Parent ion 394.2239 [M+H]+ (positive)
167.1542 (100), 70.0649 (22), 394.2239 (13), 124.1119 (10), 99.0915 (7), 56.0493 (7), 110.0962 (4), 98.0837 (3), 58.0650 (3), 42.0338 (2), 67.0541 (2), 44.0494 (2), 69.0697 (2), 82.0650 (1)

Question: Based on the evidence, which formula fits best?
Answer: C22H27N5O2
Question: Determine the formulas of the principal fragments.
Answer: 167.1542 C10H19N2+, 124.1119 C8H14N+, 110.0962 C7H12N+, 99.0915 C5H11N2+, 98.0837 C5H10N2+, 70.0649 C4H8N+, 56.0493 C3H6N+
Question: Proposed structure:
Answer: Cc1onc(-c2ccccc2)c1-c1nnc(CN2CCN(C3CCCC3)CC2)o1
Question: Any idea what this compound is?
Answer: 1-cyclopentyl-4-{[5-(5-methyl-3-phenyl-1,2-oxazol-4-yl)-1,3,4-oxadiazol-2-yl]methyl}piperazine
Question: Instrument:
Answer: Orbitrap ID-X, MSn scans merged into one pseudo-MS2
Question: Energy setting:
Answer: stepped or merged NCE 20/30/40/60
